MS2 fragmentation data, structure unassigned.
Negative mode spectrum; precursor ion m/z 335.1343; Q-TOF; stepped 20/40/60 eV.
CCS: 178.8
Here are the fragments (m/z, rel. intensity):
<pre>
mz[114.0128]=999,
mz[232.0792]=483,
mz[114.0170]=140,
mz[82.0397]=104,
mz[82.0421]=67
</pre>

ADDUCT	[M-H]-
FORMULA	C16H21FN4OS
SMILES	c1ccc(F)c(C(C)(C)CNC(=O)C(C)Sc2nncn2C)c1
